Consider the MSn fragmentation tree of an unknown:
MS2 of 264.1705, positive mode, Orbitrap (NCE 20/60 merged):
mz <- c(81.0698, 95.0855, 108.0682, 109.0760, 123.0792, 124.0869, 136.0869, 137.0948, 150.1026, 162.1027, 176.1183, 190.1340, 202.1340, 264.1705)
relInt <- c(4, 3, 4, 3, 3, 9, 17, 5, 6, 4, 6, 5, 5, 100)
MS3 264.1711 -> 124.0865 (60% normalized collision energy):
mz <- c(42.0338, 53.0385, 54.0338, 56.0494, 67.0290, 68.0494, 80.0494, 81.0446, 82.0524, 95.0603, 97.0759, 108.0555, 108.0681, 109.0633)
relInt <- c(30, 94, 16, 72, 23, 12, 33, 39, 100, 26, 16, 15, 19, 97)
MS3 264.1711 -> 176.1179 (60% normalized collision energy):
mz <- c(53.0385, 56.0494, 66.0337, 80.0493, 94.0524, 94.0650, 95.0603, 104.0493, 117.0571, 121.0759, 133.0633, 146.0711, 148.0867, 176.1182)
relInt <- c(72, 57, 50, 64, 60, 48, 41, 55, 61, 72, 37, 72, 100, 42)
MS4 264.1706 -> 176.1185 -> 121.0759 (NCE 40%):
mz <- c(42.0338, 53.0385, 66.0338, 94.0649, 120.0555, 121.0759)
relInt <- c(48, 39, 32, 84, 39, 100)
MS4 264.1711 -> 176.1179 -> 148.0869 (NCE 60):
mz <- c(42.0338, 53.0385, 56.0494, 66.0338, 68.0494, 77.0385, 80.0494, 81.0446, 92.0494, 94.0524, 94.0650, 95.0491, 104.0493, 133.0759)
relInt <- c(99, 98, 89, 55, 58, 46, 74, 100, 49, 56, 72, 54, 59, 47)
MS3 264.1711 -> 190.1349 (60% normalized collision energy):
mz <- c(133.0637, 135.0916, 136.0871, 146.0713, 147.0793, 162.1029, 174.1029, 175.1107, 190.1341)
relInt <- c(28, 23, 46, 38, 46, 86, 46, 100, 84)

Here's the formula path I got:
C14H22N3O2+ -(C8H12O2)-> C6H10N3+
C14H22N3O2+ -(C4H8O2)-> C10H14N3+ -(C3H5N)-> C7H9N2+
C14H22N3O2+ -(C4H8O2)-> C10H14N3+ -(C2H4)-> C8H10N3+
C14H22N3O2+ -(C3H6O2)-> C11H16N3+
{"adduct": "[M+H]+", "formula": "C14H21N3O2", "smiles": "CCc1cc(N2CCCC(CCC(=O)O)C2)ncn1"}
